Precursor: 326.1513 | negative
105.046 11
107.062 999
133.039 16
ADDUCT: [M-H]-
NEUTRAL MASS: 327.1583
FORMULA: C18H21N3O3
FRAGMENTS: 107.062 C6H7N2-
SMILES: CCOc1ccc(C(=O)NCCC(=O)Nc2ccc(C)cn2)cc1
INSTRUMENT: Bruker timsTOF Pro 2
COLLISION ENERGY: 60 eV
CCS: 186.0
